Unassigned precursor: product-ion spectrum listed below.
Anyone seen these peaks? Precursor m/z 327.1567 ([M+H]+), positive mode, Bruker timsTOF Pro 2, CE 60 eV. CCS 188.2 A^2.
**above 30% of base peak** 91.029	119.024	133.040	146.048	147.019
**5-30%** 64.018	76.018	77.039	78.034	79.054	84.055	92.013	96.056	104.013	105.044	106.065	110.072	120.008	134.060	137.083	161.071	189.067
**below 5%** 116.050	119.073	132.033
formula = C16H18N6O2
smiles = CCCc1noc2ncc(C(=O)N3CCn4c(C)nnc4C3)cc12
